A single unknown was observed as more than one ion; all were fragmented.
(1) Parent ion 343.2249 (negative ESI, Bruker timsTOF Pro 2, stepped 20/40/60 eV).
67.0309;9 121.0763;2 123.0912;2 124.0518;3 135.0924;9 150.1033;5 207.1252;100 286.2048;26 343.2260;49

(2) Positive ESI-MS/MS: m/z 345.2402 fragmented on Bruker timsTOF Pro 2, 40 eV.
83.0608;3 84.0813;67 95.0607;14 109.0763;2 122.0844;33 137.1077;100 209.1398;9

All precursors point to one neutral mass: 344.2322 from 343.2249 as [M-H]-; 344.2329 from 345.2402 as [M+H]+.
1. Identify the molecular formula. C18H28N6O
2. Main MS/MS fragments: from the [M-H]- precursor, 286.2048 C16H24N5-; 207.1252 C10H15N4O-; 150.1033 C8H12N3-; 135.0924 C8H11N2-; 67.0309 C3H3N2-
3. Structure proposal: CNC(=O)c1ccn(C2CCCN(Cc3c[nH]nc3C(C)(C)C)C2)n1
